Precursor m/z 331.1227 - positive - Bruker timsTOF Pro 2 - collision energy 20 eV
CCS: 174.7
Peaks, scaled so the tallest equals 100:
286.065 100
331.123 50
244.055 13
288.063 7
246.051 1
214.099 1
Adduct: [M+H]+
Formula: C16H18N4O2S
Rdbe: 10
Smiles: CCNC(=O)CSc1nnc2cc(C)c3ccc(OC)cc3n12
Name: N-ethyl-2-({8-methoxy-5-methyl-[1,2,4]triazolo[4,3-a]quinolin-1-yl}sulfanyl)acetamide
